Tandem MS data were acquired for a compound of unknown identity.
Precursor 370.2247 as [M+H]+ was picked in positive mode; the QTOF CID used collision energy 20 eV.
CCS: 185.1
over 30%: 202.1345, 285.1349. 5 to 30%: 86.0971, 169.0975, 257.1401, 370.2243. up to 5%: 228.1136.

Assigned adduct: [M+H]+. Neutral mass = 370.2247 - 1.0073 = 369.2174 Da.
34 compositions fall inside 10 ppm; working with C20H27N5O2 (+2.6 ppm; RDBE 10).
Which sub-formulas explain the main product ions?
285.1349 C15H17N4O2+, loss of piperidine (C5H11N)
257.1401 C14H17N4O+, loss of C6H11NO
228.1136 C13H14N3O+, loss of C7H14N2O
202.1345 C12H16N3+, loss of C8H12N2O2
169.0975 C8H13N2O2+, loss of C12H15N3
86.0971 C5H12N+, loss of C15H16N4O2
The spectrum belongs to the C20H27N5O2 compound c1ccc(N2CCN(C(=O)NCC(=O)N3CCCCC3)CC2)c2cc[nH]c12.
